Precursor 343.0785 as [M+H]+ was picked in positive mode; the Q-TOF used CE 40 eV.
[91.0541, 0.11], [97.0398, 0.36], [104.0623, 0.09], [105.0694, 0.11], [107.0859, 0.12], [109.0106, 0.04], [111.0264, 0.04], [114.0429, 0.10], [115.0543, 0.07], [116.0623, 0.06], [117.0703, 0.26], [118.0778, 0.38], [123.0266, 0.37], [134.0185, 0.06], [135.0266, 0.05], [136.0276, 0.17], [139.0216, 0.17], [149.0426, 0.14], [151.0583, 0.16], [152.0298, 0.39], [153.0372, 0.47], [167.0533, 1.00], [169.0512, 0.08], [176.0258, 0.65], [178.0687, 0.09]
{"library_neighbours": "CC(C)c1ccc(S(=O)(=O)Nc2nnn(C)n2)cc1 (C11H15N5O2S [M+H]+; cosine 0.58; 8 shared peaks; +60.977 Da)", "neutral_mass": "342.0708", "formula": "C14H18N2O4S2", "diagnostic_ions": "91.0541 = benzyl/tropylium", "smiles": "CC(C)c1ccc(S(=O)Cc2nc(CS(C)(=O)=O)no2)cc1"}
